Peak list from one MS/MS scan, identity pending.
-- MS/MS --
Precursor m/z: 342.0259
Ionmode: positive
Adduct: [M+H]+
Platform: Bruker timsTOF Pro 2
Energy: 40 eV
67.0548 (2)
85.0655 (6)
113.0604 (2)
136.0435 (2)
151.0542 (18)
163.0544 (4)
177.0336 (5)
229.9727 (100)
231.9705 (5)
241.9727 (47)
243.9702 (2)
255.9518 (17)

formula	C13H13BrFN3O2
smiles	O=C(Nc1nc2cc(Br)c(F)cc2[nH]1)C1CCCOC1
